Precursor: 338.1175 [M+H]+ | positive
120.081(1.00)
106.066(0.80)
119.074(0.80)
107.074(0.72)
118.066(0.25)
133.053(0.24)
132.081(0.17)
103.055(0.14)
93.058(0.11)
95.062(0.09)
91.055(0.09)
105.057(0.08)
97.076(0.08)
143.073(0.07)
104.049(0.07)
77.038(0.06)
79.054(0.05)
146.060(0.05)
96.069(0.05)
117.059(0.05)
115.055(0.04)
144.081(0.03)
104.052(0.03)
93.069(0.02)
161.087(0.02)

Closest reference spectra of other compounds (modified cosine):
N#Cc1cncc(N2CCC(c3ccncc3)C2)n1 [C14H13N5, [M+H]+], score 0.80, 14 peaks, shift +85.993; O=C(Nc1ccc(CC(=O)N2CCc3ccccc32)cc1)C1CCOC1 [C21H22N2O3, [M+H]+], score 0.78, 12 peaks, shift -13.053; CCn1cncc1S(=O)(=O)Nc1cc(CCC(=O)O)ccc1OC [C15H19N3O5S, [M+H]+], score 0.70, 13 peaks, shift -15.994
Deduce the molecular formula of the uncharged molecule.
C15H19N3O4S
Key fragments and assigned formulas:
120.081 C8H10N+, 119.074 C8H9N+, 106.066 C7H8N+
Calculate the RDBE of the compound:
8
Proposed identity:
4-[3-(1,2-dimethyl-1H-imidazole-4-sulfonamido)phenyl]butanoic acid
Please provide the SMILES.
Cc1nc(S(=O)(=O)Nc2cccc(CCCC(=O)O)c2)cn1C
Instrument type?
Bruker timsTOF Pro 2
CE:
60 eV
CCS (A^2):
168.4
